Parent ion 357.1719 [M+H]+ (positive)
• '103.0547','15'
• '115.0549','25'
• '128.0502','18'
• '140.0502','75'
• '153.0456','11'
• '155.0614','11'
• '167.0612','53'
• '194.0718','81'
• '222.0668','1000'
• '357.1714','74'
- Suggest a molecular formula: C22H20N4O
- Assigned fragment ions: 222.0668 C13H8N3O+; 194.0718 C12H8N3+
- Predicted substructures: amide; benzene ring; pyrazole; pyrimidine
- In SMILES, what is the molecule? CN(CCc1ccccc1)C(=O)c1cnn2c(-c3ccccc3)ccnc12
- Library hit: N-methyl-7-phenyl-N-(2-phenylethyl)pyrazolo[1,5-a]pyrimidine-3-carboxamide
- Instrument: Bruker timsTOF Pro 2
- Which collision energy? stepped 20/40/60 eV
- Collision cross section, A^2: 184.3
